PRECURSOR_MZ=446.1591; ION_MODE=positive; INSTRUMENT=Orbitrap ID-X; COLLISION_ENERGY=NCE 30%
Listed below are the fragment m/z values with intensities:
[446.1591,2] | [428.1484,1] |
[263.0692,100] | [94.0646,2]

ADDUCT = [M+H]+
NEUTRAL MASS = 445.1517
FORMULA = C21H24ClN5O4
FRAGMENTS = 263.0692 C12H12ClN4O+
GROUPS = amide; methoxy; benzene ring; pyridine; piperidine; aryl chloride
NAME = 1-{6-CHLORO-[1,2,4]TRIAZOLO[4,3-A]PYRIDIN-3-YL}-N-(3,4,5-TRIMETHOXYPHENYL)PIPERIDINE-3-CARBOXAMIDE
SMILES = N(C(=O)C1CCCN(c2nnc3ccc(Cl)cn23)C1)c1cc(OC)c(OC)c(OC)c1
